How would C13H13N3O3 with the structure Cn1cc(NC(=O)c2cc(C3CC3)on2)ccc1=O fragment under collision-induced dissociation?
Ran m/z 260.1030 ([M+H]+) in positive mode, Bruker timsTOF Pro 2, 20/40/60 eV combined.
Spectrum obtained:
strong (>30%): 151.0509 [C7H7N2O2+] 260.1038 [C13H14N3O3+]
medium (5-30%): 108.0321 [C5H4N2O+] 136.0270 [C6H4N2O2+]
weak (<5%): 78.0338 [C5H4N+] 80.0369 [C4H4N2+] 80.0496 [C5H6N+] 97.0522 [C5H7NO+] 105.0452 [C6H5N2+] 119.0244 [C6H3N2O+] 123.0557 [C6H7N2O+] 124.0633 [C6H8N2O+] 133.0403 [C7H5N2O+]
